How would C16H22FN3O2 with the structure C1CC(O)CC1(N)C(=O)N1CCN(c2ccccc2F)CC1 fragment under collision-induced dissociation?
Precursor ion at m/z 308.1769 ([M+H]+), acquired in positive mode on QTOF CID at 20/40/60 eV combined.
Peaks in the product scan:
67.042|4%
80.050|2%
82.066|79%
83.050|15%
91.055|3%
100.076|100%
138.072|29%
179.098|3%
181.114|79%
207.092|2%
291.151|9%
308.177|55%
